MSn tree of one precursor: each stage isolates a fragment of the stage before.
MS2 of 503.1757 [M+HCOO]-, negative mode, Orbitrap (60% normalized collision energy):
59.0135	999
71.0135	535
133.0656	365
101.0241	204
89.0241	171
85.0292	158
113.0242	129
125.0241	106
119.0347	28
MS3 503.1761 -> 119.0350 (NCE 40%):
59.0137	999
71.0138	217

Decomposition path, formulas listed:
C22H31O13- -(C18H24O9)-> C4H7O4-
- Neutral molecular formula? C21H30O11
- Name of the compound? 2-(hydroxymethyl)-6-[[3,4,5-trihydroxy-6-(4-prop-2-enylphenoxy)oxan-2-yl]methoxy]oxane-3,4,5-triol
- Proposed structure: C1(O)C(Oc2ccc(CC=C)cc2)OC(COC2OC(CO)C(O)C(O)C2O)C(O)C1O
